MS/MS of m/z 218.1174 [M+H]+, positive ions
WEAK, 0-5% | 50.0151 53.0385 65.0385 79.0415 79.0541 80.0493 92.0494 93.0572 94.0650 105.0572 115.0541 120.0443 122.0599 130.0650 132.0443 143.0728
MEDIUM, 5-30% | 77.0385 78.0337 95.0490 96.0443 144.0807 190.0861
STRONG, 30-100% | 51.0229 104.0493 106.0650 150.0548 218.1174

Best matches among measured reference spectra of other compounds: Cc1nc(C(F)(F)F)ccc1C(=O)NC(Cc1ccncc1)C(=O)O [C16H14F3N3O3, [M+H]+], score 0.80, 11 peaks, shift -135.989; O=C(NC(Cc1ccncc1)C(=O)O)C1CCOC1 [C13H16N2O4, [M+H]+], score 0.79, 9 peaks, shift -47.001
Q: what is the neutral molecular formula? C13H15NO2
Which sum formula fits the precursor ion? C13H16NO2+
Can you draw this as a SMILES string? O=C(O)C1(c2cccnc2)CC2(CCC2)C1
Instrument: Orbitrap ID-X, MSn scans merged into one pseudo-MS2
Which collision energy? NCE 20/40/45/60 merged
